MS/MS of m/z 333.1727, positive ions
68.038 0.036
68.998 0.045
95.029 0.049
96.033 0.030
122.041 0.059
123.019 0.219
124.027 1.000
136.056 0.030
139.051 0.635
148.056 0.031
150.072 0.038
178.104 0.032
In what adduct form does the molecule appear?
[M+H]+
What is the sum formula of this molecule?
C17H21FN4O2
Which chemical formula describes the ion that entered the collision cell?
C17H22FN4O2+
functional_groups:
amide, methoxy, aniline nitrogen, benzene ring, piperidine, pyrazole, aryl fluoride
Translate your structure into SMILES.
COc1c(C(=O)NC2CCCN(c3cccc(F)c3)C2)cnn1C
Instrument:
Bruker timsTOF Pro 2
Energy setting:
60 eV
CCS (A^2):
179.7
